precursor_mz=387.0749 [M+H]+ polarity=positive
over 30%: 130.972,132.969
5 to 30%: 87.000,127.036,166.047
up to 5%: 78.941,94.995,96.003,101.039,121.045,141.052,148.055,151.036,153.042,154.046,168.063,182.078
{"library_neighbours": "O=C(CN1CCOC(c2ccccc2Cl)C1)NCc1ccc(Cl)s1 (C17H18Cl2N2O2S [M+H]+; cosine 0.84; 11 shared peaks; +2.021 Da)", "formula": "C17H17ClF2N2O2S", "fragments": "182.078 C10H10F2N+, 166.047 C9H6F2N+, 127.036 C7H5F2+", "smiles": "O=C(CN1CCOC(c2ccc(F)cc2F)C1)NCc1ccc(Cl)s1", "name": "N-[(5-chlorothiophen-2-yl)methyl]-2-[2-(2,4-difluorophenyl)morpholin-4-yl]acetamide", "instrument": "Bruker timsTOF Pro 2", "collision_energy": "60 eV", "ccs": "192.4"}
